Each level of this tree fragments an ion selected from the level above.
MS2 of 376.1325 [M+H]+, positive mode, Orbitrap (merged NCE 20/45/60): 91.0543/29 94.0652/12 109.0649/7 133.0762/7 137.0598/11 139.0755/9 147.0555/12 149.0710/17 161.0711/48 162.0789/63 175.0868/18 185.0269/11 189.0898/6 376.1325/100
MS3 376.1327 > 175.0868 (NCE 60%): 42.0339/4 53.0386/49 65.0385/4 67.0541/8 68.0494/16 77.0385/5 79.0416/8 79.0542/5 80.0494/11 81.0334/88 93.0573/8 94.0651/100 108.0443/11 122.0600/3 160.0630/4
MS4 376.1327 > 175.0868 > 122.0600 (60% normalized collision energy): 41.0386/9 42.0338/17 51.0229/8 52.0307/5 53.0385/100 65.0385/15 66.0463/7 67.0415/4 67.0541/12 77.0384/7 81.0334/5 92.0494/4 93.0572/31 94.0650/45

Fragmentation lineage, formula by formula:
C18H22N3O4S+ -(C8H11NO3S)-> C10H11N2O+ -(C3H3N)-> C7H8NO+
Formula: C18H21N3O4S
Elucidated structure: COc1ccc(S(=O)(=O)NCCc2nc(-c3ccco3)cn2C)c(C)c1
